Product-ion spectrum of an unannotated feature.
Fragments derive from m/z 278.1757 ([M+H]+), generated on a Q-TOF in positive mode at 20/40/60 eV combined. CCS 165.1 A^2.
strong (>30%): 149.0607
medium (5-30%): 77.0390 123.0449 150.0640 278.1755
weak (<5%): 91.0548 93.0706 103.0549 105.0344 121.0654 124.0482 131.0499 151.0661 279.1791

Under [M+H]+, neutral M equals 278.1757 - 1.0073 = 277.1684 Da.
10 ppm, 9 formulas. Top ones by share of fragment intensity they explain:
C9H23N7OS -0.2 ppm, 74%
C16H23NO3 +2.3 ppm, 91%
C11H24ClN5O +5.4 ppm, 72%
Fragment-based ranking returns C16H23NO3; error = +2.3 ppm, RDBE = 6.
Which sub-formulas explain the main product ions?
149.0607 C9H9O2+, loss of C7H15NO
123.0449 C7H7O2+, loss of C9H17NO
121.0654 C8H9O+, loss of C8H15NO2
105.0344 C7H5O+, loss of C9H19NO2
77.0390 C6H5+, loss of C10H19NO3; phenyl
Explained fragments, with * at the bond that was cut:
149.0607 *Cc1ccc2c(c1)OCCO2
The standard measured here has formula C16H23NO3 and structure C1CCCN(Cc2ccc3c(c2)OCCO3)C1C(C)O.
